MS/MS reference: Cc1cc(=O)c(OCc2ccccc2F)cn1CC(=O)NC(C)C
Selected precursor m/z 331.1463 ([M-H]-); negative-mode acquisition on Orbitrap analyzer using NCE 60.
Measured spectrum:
strong (>30%): 122.0241 [C6H4NO2-] 123.0319 [C6H5NO2-] 137.0475 [C7H7NO2-]
medium (5-30%): 94.0292 [C5H4NO-] 108.0448 [C6H6NO-] 136.0397 [C7H6NO2-] 143.0495 210.0550 [C13H8NO2-]
